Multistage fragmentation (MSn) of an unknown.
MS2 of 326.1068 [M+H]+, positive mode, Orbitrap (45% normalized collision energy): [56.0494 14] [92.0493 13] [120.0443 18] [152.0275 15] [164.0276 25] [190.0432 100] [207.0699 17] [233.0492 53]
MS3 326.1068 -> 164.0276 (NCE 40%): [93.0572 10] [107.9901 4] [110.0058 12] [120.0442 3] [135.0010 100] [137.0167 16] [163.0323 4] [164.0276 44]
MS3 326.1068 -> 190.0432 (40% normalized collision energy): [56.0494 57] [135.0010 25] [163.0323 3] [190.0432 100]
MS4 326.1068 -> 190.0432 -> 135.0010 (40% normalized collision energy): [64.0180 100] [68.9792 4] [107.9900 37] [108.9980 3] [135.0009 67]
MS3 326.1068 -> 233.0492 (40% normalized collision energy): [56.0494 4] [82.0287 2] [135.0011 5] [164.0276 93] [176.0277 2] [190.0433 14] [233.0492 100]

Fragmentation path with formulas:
C16H16N5OS+ -(C9H10N2O)-> C7H6N3S+
C16H16N5OS+ -(C7H8N2O)-> C9H8N3S+ -(C3H5N)-> C6H3N2S+
C16H16N5OS+ -(C6H7N)-> C10H9N4OS+
{"formula": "C16H15N5OS", "smiles": "O=C(Cc1cccnc1)NC1CN(c2ncnc3ccsc23)C1"}
